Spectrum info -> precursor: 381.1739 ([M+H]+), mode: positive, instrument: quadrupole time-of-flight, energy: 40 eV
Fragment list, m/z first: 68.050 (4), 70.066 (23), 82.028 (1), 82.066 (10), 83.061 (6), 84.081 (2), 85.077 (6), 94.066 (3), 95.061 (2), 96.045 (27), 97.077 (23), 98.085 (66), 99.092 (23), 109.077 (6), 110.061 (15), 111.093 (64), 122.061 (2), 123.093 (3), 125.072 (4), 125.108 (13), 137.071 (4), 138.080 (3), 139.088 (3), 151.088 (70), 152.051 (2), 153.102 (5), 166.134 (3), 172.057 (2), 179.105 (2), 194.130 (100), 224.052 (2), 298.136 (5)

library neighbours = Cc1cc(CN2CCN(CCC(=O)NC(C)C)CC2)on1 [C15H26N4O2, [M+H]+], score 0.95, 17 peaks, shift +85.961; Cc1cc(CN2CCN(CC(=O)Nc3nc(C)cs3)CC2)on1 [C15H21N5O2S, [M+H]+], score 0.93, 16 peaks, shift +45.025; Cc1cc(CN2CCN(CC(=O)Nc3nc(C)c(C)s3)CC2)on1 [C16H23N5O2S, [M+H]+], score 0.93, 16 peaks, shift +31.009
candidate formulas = C13H20N10O4 (-0.7 ppm), C18H22F2N4O3 (+1.6 ppm), C13H26ClFN8S (-2.0 ppm); 87 CHNOPSFCl formulas within 10 ppm
formula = C18H22F2N4O3
fragments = 125.108 C7H13N2+; 111.093 C6H11N2+; 99.092 C5H11N2+; 98.085 C5H10N2+; 97.077 C5H9N2+; 83.061 C4H7N2+; 82.066 C5H8N+; 70.066 C4H8N+
groups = amide; tertiary amine; benzene ring; piperazine
smiles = c1cccc(OC(F)F)c1NC(=O)CN1CCN(Cc2cc(C)no2)CC1
